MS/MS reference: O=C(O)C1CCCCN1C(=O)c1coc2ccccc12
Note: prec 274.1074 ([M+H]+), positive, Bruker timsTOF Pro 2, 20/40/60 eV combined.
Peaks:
TALL | 145.0287 [C9H5O2+]
MEDIUM | 84.0814 [C5H10N+], 89.0391 [C7H5+]
SHORT | 117.0338 [C8H5O+], 228.1023 [C14H14NO2+]
Ion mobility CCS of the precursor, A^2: 158.2
